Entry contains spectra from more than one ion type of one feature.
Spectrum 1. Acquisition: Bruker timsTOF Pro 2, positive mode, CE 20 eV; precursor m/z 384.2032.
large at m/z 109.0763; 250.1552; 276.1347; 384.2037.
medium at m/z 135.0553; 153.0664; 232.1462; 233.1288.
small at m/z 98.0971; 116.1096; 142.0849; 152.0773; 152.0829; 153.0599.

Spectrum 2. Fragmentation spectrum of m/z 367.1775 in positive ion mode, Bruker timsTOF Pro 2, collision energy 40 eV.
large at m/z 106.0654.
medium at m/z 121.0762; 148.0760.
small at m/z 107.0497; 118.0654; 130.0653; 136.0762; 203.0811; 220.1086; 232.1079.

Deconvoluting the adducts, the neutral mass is 366.1694 from 384.2032 as [M+NH4]+; 366.1702 from 367.1775 as [M+H]+.
Q: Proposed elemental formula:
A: C20H22N4O3
Q: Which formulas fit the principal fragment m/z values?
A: from the [M+H]+ precursor, 148.0760 C9H10NO+, 121.0762 C7H9N2+, 106.0654 C7H8N+
Q: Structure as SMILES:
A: c1cc(CNC(=O)C2CC(=O)N(C)C2c2cccnc2)ccc1NC(C)=O
